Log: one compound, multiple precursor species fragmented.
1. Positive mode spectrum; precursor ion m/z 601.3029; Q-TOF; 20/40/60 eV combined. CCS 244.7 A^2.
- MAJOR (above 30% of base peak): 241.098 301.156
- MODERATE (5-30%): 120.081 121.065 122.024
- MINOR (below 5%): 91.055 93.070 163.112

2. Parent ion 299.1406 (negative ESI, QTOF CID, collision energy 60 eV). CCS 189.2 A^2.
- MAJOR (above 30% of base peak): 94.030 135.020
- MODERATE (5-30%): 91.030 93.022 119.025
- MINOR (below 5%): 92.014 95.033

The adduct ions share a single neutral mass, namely 300.1478 from 601.3029 as [2M+H]+; 300.1479 from 299.1406 as [M-H]-.
Elemental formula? C17H20N2O3. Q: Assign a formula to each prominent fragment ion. from the [M-H]- precursor, 135.020 C6H3N2O2-, 119.025 C6H3N2O-, 94.030 C5H4NO-, 93.022 C5H3NO-, 91.030 C5H3N2-. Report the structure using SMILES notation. CC(C)OCc1ccc(CNC(=O)c2ccc(O)nc2)cc1.
